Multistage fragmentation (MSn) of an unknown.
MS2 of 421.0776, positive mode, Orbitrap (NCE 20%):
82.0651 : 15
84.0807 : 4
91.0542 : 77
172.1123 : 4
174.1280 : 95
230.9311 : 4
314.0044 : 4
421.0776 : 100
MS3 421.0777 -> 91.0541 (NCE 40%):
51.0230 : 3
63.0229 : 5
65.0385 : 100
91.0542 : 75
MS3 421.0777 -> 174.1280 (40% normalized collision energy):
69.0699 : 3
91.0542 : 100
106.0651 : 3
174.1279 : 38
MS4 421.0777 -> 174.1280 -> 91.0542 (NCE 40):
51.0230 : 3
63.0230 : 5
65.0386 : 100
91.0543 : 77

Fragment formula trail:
C19H22IN2O+ -(C12H15IN2O)-> C7H7+
C19H22IN2O+ -(C7H6INO)-> C12H16N+ -(C5H9N)-> C7H7+
PRECURSOR_TYPE: [M+H]+
Best-fit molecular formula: C19H21IN2O
Molecule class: Piperidines / Benzylpiperidines
Structure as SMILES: c1cccc(CN2CCC(NC(=O)c3ccc(I)cc3)CC2)c1
Compound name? 4-IBP
